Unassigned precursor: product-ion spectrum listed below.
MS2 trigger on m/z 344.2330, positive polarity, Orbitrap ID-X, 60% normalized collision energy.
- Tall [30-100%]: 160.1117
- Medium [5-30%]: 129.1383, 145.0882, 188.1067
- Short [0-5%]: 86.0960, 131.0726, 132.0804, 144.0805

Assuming [M+H]+, subtracting the adduct gives 344.2330 - 1.0073 = 343.2257 Da for the neutral.
Considering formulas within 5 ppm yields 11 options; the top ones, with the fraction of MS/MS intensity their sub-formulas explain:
C20H29N3O2 -0.7 ppm, 100%
C13H29N9S -2.7 ppm, 87%
C13H26FN9O +3.8 ppm, 87%
The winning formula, C20H29N3O2, shows a -0.7 ppm deviation and RDBE 8.
Working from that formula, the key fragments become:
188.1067 C12H14NO+, loss of C8H16N2O
160.1117 C11H14N+, loss of C9H16N2O2
145.0882 C10H11N+, loss of C10H19N2O2
129.1383 C7H17N2+, loss of C13H13NO2
Each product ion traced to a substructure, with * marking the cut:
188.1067 *CN1C(=O)C(C)(C)c2cc(C)ccc21
129.1383 *N1CCN(CCC)CC1
The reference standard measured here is 3,3,5-TRIMETHYL-1-[2-OXO-2-(4-PROPYLPIPERAZIN-1-YL)ETHYL]-2,3-DIHYDRO-1H-INDOL-2-ONE, C20H29N3O2, CCCN1CCN(C(=O)CN2C(=O)C(C)(C)c3cc(C)ccc32)CC1.
Q: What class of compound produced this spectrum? Amino acids, peptides, and analogues
